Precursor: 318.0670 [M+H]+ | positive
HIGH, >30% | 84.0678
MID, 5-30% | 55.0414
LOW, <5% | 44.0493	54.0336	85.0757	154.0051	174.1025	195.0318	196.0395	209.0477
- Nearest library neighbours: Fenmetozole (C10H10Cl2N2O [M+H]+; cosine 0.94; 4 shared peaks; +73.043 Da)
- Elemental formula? C12H16ClN3O3S
- Main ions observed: 195.0318 C9H8ClN2O+, 84.0678 C4H8N2+, 55.0414 C3H5N+
- Assigned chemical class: Benzene and substituted derivatives / Sulfanilides
- Structure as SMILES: c1cc(OCC2=NCCN2)c(C)c(NS(C)(=O)=O)c1Cl
- Identity: Dabuzalgron
- Instrument: Orbitrap ID-X
- CE: NCE 60
